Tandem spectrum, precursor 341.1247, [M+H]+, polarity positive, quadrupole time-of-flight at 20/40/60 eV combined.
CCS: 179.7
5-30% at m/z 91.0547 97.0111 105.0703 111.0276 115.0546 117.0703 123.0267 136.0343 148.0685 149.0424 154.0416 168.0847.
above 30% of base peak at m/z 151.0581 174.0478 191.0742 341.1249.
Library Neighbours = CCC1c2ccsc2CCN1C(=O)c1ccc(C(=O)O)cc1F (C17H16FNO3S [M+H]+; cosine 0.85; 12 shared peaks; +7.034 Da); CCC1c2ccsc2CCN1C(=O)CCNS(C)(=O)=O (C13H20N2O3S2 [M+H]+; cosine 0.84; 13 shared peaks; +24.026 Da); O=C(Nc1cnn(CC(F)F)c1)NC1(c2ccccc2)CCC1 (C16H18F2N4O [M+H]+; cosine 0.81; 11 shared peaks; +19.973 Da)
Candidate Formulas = C10H16N10O2S (-1.2 ppm), C15H18F2N4OS (+1.4 ppm), C18H17FN4S (+4.8 ppm); 74 CHNOPSFCl formulas within 10 ppm
Formula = C15H18F2N4OS
Smiles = CCC1c2ccsc2CCN1C(=O)Nc1ccn(CC(F)F)n1
